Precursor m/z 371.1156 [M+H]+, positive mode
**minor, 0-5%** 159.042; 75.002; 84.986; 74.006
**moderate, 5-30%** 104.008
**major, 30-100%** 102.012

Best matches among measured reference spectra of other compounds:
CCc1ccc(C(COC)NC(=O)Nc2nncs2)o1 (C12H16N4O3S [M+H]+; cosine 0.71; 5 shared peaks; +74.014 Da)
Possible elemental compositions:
C11H21ClFN6O3P (-0.6 ppm), C11H20F5N2O4P (+0.6 ppm), C16H17F3N4OS (+2.2 ppm), C15H19FN4O4S (-7.5 ppm); 126 CHNOPSFCl formulas within 10 ppm
What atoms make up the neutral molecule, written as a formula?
C16H17F3N4OS
Main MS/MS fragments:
159.042 C8H6F3+; 102.012 C2H4N3S+
Groups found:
urea, benzene ring, trifluoromethyl
Give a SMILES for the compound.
O=C(NCC1(c2cccc(C(F)(F)F)c2)CCCC1)Nc1nncs1
Instrument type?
Bruker timsTOF Pro 2
Collision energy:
60 eV
CCS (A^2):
175.3
